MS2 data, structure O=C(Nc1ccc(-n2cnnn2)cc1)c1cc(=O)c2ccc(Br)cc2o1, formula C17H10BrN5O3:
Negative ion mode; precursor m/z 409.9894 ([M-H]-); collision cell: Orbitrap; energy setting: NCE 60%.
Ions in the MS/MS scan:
222.9383:5 184.0501:12 158.0346:43 156.0552:2 144.0204:3 143.0126:23 131.0239:3 130.0399:6 78.9180:100
